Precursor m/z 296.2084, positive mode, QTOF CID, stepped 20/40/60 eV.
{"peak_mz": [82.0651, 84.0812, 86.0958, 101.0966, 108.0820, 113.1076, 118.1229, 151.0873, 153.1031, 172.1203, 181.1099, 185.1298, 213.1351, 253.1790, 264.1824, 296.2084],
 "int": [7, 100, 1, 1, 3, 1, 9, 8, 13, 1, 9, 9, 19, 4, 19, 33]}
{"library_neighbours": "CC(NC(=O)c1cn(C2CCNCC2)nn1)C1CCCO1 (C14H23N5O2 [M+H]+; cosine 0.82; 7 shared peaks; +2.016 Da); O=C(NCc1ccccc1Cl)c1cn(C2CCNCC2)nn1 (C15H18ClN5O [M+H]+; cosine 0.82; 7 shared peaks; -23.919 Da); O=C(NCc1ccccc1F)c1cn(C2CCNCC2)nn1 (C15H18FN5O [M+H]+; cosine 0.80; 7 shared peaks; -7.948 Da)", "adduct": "[M+H]+", "formula": "C14H25N5O2", "precursor_ion": "C14H26N5O2+", "fragments": "264.1824 C13H22N5O+, 213.1351 C9H17N4O2+, 181.1099 C8H13N4O+, 118.1229 C6H16NO+, 84.0812 C5H10N+", "smiles": "C1(n2cc(C(=O)NC(COC)C(C)C)nn2)CCNCC1"}
